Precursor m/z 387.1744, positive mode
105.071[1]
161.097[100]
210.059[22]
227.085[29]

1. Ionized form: [M+H]+
2. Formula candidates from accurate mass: C21H26N2O3S (+1.8 ppm), C15H29Cl2FN4O2 (+5.1 ppm), C18H28ClFN4S (-9.3 ppm); 100 CHNOPSFCl formulas within 10 ppm
3. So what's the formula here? C21H26N2O3S
4. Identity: 2-(3-{[(8-methyl-2,3,4,5-tetrahydro-1-benzoxepin-5-yl)amino]methyl}phenyl)-1lambda6,2-thiazolidine-1,1-dione
5. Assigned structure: Cc1ccc2c(c1)OCCCC2NCc1cccc(N2CCCS2(=O)=O)c1
6. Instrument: Bruker timsTOF Pro 2
7. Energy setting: 20 eV
8. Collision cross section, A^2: 191.7
